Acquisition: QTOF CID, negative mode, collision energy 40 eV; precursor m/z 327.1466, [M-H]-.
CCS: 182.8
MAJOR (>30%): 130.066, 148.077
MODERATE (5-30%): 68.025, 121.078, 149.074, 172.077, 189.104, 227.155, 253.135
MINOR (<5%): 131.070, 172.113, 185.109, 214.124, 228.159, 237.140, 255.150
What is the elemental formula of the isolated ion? C17H19N4O3-
Fragment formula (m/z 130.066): C9H8N-
Predicted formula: C17H20N4O3
How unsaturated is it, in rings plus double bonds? 10
Which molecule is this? (3R,4S)-3-(3,5-dimethylbenzamido)-4-(1H-1,2,3-triazol-1-yl)cyclopentane-1-carboxylic acid
Compound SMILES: Cc1cc(C)cc(C(=O)NC2CC(C(=O)O)CC2n2ccnn2)c1
